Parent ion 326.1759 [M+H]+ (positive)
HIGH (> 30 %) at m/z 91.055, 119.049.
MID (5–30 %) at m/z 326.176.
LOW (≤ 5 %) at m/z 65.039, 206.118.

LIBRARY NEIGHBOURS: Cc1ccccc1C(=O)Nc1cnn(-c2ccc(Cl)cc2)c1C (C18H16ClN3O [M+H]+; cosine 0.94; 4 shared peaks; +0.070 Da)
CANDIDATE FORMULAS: C13H29ClN3O2P (+0.1 ppm), C14H29Cl2N3O (-0.4 ppm), C20H23NO3 (+2.6 ppm), C10H21F6N5 (-4.6 ppm), C12H28ClN5OS (-5.2 ppm); 29 CHNOPSFCl formulas within 10 ppm
FORMULA: C20H23NO3
FRAGMENTS: 119.049 C8H7O+; 91.055 C7H7+
SMILES: C(=O)(c1ccc(C)cc1)N1CCc2cc(OC)c(OC)cc2CC1
INSTRUMENT: Bruker timsTOF Pro 2
COLLISION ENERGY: stepped 20/40/60 eV
CCS: 177.7
